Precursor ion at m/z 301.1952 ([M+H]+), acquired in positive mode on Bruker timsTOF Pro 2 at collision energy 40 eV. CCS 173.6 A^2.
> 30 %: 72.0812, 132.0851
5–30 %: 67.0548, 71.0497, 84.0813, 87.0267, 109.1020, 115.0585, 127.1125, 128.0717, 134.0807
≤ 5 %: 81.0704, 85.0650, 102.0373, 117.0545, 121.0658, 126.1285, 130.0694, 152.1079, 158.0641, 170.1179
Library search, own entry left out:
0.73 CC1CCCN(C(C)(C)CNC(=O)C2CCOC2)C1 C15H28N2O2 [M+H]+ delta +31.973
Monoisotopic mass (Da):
300.1871
Suggest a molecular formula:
C15H28N2O2S
Which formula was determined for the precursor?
C15H29N2O2S+
Give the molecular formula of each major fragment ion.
132.0851 C6H14NS+; 127.1125 C8H15O+; 115.0585 C6H11S+; 109.1020 C8H13+; 87.0267 C4H7S+; 72.0812 C4H10N+; 71.0497 C4H7O+; 67.0548 C5H7+
Tentative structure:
CC(CCC1CCCO1)NC(=O)N1CCSC(C)(C)C1
